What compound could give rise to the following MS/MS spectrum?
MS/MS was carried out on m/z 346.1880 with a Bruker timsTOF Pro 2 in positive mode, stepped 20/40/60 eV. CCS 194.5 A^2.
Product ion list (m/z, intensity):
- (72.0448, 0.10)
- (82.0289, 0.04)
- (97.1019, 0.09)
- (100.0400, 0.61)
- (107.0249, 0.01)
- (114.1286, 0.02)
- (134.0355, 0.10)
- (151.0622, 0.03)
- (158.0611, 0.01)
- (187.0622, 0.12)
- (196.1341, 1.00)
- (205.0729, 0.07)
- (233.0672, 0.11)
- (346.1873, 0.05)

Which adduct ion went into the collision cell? [M+H]+. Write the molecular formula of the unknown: C17H23N5O3. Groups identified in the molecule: amide, pyridine, imidazole. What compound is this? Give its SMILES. O=C(CCC(=O)NC1CCCCCC1)Nc1ccc2[nH]c(=O)[nH]c2n1.
